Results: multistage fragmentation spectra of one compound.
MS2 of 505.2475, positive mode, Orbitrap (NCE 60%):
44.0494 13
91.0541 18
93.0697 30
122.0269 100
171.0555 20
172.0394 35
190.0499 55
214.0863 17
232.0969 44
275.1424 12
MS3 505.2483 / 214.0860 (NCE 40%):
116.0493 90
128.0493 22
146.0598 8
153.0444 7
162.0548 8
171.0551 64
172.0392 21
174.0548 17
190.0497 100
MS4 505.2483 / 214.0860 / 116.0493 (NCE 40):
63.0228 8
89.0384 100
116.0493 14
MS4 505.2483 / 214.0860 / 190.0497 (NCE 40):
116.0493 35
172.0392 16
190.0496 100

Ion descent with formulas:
C25H37N4O5S+, minus C12H25N3O3S gives C13H12NO2+, minus C5H6O2 gives C8H6N+
Q: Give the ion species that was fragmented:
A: [M+H]+
Q: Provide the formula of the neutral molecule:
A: C25H36N4O5S
Q: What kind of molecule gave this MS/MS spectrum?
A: Quinolines and derivatives
Q: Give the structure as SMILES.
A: c1cccc2c1cc(C(=O)NC1CC3CCC(C1)N3CC(O)CN(C)S(C)(=O)=O)c(=O)n2C(C)C
Q: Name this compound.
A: Velusetrag
